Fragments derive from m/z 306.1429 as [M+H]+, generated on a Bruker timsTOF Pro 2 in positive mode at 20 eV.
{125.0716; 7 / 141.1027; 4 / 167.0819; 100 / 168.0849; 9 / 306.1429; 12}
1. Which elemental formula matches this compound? C13H18F3N3O2
2. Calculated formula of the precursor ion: C13H19F3N3O2+
3. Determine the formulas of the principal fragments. 167.0819 C8H11N2O2+, 141.1027 C7H13N2O+
4. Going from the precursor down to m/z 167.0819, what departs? C5H8F3N
5. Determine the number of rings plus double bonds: 5
6. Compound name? N-(1-cyclopropyl-2,2,2-trifluoroethyl)-6-oxo-octahydropyrrolo[1,2-a]pyrazine-2-carboxamide
7. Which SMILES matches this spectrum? O=C(NC(C1CC1)C(F)(F)F)N1CCN2C(=O)CCC2C1
